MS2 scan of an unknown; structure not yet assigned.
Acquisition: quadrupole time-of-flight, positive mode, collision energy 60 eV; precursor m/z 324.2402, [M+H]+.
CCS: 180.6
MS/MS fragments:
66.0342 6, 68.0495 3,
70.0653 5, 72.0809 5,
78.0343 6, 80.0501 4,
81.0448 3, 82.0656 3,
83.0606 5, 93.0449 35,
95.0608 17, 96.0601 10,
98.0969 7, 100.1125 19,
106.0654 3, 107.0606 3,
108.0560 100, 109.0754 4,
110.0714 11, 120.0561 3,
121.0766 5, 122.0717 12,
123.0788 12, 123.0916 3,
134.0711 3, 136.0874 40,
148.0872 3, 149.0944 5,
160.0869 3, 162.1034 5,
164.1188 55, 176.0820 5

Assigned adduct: [M+H]+. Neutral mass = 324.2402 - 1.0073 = 323.2329 Da.
Taking C16H29N5O2 from the 9 candidates at 10 ppm (+2.5 ppm error, RDBE 5).
The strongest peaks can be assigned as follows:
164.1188 C9H14N3+, loss of C7H16N2O2
136.0874 C7H10N3+, loss of C9H20N2O2
122.0717 C6H8N3+, loss of C10H22N2O2
110.0714 C5H8N3+, loss of C11H22N2O2
108.0560 C5H6N3+, loss of C11H24N2O2
100.1125 C6H14N+, loss of C10H16N4O2
98.0969 C6H12N+, loss of C10H18N4O2
95.0608 C5H7N2+, loss of C11H23N3O2
93.0449 C5H5N2+, loss of C11H25N3O2
Fragment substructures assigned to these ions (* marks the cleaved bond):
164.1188 *C1CCCN(c2cnn(C)c2)C1
100.1125 *N(CC)CC(*)(C)C
98.0969 *N(CC)CC(*)(C)C
95.0608 *NC1CCCN(*)C1
Result: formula C16H29N5O2, SMILES C(N(CC)C(=O)NC1CCCN(c2cnn(C)c2)C1)C(C)(C)O
